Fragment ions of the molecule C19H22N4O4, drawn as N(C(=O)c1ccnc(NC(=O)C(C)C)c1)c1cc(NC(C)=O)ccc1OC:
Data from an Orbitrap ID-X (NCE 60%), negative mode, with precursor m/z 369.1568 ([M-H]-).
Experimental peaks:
m/z|intensità|assegnazione
93.045|24|C5H5N2-
109.040|4|
148.027|11|C7H4N2O2-
149.035|19|C7H5N2O2-
175.014|54|
190.038|4|C9H6N2O3-
191.045|100|C9H7N2O3-
225.077|4|C12H9N4O-
251.057|4|
267.088|5|C14H11N4O2-
269.067|23|
311.078|3|C15H11N4O4-
